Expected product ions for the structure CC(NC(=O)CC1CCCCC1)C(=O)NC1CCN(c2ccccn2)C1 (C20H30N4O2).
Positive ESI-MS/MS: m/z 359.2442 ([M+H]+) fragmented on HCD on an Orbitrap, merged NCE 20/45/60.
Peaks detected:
359.2439 <100> C20H31N4O2+
235.1555 <34> C12H19N4O+
196.1333 <2> C11H18NO2+
192.1133 <5> C10H14N3O+
174.1027 <5> C10H12N3+
164.1183 <64> C9H14N3+
147.0916 <43> C9H11N2+
145.0759 <2> C9H9N2+
132.0680 <2> C8H8N2+
125.0961 <3> C8H13O+
119.0602 <5> C7H7N2+
107.0602 <6> C6H7N2+
97.1010 <21> C7H13+
69.0696 <3> C5H9+
55.0541 <33> C4H7+
44.0494 <27> C2H6N+
